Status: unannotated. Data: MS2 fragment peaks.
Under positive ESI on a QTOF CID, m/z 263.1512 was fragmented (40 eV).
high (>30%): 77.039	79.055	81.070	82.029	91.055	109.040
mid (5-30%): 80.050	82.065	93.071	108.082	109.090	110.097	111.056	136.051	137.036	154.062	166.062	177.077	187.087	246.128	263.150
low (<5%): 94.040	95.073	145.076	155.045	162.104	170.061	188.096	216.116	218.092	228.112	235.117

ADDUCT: [M+H]+
FORMULA: C13H18N4O2
RDBE: 7
SMILES: COc1cc(C(=O)N2CC(N)C3(CCC3)C2)ncn1
